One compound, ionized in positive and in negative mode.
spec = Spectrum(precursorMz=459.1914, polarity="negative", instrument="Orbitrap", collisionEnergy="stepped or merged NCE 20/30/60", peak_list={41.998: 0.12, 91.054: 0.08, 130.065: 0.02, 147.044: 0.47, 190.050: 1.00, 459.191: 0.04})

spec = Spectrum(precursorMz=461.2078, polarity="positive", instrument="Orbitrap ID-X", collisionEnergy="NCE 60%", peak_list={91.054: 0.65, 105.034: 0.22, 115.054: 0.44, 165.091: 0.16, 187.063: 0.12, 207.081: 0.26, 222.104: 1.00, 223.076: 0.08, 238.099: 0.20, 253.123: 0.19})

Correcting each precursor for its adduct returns 460.1987 from 459.1914 as [M-H]-; 460.2005 from 461.2078 as [M+H]+.
{"formula": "C27H28N2O5", "fragments": "from the [M+H]+ precursor, 222.104 C16H14O+, 207.081 C15H11O+, 115.054 C9H7+, 105.034 C7H5O+, 91.054 C7H7+", "class": "Organic acids and derivatives / Carboxylic acids and derivatives", "smiles": "COc1cc2c(cc1OC)C(c1ccccc1)N(C(=O)NC(Cc1ccccc1)C(=O)O)CC2"}
